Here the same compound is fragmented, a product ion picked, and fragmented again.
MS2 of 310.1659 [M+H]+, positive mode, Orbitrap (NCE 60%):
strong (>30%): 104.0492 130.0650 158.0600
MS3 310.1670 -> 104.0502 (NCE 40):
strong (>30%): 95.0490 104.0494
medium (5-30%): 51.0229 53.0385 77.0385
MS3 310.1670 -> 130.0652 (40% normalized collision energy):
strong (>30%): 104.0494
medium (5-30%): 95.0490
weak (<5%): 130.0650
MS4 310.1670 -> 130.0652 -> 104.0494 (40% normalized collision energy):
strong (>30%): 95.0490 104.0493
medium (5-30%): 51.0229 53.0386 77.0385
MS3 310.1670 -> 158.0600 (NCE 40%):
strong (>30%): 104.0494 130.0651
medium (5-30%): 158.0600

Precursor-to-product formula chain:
C17H20N5O+ -(C8H12N4O)-> C9H8N+ -(C2H2)-> C7H6N+
C17H20N5O+ -(C7H12N4)-> C10H8NO+
FORMULA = C17H19N5O
SMILES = c1ccc(-c2ncc(CN3CCCC(n4cncn4)C3)o2)cc1
